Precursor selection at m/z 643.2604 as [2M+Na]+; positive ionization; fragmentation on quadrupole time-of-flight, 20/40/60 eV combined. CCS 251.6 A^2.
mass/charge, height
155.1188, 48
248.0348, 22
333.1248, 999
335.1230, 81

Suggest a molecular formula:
C15H22N2O3S
Exercise: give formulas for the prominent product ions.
155.1188 C8H15N2O+
Top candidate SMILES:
c1(CS(=O)(=O)CCNC(=O)NC2CCCC2)ccccc1
Proposed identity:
3-cyclopentyl-1-(2-phenylmethanesulfonylethyl)urea
